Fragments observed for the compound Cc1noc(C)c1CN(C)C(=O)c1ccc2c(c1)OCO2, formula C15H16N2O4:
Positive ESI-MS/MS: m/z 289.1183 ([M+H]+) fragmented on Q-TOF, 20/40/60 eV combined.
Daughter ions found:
68.051, 2 | 110.061, 18 | 121.029, 13 | 149.024, 100 | 162.056, 4 | 180.066, 18 | 289.119, 6
Collision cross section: 233.2
